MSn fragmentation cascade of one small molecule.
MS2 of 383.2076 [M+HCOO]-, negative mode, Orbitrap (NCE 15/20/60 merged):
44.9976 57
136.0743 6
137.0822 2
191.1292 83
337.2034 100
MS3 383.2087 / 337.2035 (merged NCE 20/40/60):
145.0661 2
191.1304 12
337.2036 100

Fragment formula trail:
C21H27N4O3-, minus CH2O2 gives C20H25N4O-
Formula: C20H26N4O
Smiles: Cc1nc(N2CCCC2)nc(C)c1NC(=O)CCCc1ccccc1
